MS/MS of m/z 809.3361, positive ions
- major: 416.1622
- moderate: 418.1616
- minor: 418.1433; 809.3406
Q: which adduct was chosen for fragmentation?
[2M+Na]+
What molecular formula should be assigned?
C19H27N3O4S
MS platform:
Bruker timsTOF Pro 2
Energy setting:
20 eV
Collision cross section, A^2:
268.1
